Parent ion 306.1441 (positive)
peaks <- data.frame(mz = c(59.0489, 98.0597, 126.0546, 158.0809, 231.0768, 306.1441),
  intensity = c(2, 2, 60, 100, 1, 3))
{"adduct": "[M+H]+", "candidate_formulas": "C11H23F3NO3P (+0.2 ppm), C16H20FN3S (+2.1 ppm), C15H19N3O4 (-2.4 ppm), C15H25ClFNS (-3.9 ppm); 12 CHNOPSFCl formulas within 5 ppm", "formula": "C15H19N3O4", "smiles": "COCCNC(=O)CCc1nc(-c2ccc(OC)cc2)no1", "instrument": "Orbitrap ID-X", "collision_energy": "NCE 15%"}
